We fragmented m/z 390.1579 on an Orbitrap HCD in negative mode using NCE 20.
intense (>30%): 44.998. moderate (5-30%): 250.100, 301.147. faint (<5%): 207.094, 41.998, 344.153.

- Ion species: [M+HCOO]-
- Candidate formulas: C17H28FNOS2 (+0.2 ppm), C17H20FN5O2 (-1.2 ppm), C18H24N3O2P (-2.7 ppm), C12H29ClN3O4P (+3.7 ppm), C14H21F2N5O3 (-4.5 ppm); 25 CHNOPSFCl formulas within 5 ppm
- Composition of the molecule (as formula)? C17H20FN5O2
- Diagnostic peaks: 41.998 = cyanate
- SMILES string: Cc1[nH]ncc1CNC(=O)N1CCN(C(=O)c2cccc(F)c2)CC1
